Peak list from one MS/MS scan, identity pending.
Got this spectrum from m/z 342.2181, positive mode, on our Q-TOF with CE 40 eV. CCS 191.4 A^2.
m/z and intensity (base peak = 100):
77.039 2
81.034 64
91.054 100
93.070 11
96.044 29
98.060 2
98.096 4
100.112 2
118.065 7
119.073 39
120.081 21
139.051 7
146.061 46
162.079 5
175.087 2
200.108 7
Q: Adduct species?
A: [M+H]+
Q: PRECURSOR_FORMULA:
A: C20H28N3O2+
Q: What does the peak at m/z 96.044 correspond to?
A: C5H6NO+
Q: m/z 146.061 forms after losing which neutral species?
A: C11H20N2O
Q: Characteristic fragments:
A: 91.054 = benzyl/tropylium
Q: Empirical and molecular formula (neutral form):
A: C20H27N3O2
Q: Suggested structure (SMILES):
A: CC1CCN(Cc2ccc(CNC(=O)NCc3ccco3)cc2)CC1
